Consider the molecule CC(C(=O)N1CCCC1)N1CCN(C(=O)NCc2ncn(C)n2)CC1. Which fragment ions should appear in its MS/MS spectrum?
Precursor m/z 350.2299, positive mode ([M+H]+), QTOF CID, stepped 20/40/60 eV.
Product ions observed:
84.082=4;96.057=9;98.097=2;113.108=62;139.062=6;139.088=10;212.177=100;251.163=12
